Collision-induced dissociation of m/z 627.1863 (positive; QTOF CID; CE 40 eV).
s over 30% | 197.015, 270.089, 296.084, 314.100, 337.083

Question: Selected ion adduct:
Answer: [2M+H]+
Question: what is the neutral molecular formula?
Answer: C15H17ClFNO3
Question: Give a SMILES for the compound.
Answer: CC(C)(CNC(=O)C1CC1c1c(F)cccc1Cl)C(=O)O
